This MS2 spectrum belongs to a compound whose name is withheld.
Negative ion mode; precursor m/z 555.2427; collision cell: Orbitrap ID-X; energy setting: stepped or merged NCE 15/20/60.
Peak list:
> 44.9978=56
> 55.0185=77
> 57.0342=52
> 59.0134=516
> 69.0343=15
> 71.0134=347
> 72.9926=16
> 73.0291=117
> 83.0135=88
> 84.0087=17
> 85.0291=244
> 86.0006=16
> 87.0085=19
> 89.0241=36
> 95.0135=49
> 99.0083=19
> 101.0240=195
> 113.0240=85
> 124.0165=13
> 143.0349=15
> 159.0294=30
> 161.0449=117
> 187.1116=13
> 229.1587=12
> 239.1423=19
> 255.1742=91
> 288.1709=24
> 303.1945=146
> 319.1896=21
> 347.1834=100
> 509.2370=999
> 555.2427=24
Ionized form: [M+HCOO]-. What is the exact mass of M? 510.2465. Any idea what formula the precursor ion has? C27H39O12-. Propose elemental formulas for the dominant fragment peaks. 509.2370 C26H37O10-; 71.0134 C3H3O2-; 59.0134 C2H3O2-. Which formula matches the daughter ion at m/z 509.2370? C26H37O10-. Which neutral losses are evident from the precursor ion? CH2O2 (formic acid from the adduct) to 509.2370. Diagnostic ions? 113.0240 = hexuronic-acid or hexose ring fragment, 59.0134 = acetate or sugar cross-ring ion. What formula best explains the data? C26H38O10. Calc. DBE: 8. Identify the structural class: Terpene glycosides. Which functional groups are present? lactone, ketone, alcohol, glycoside. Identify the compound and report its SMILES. C=C1CCC2C(C)(COC3OC(CO)C(O)C(O)C3O)C(O)CCC2(C)C1C(=O)CC1=CCOC1=O.
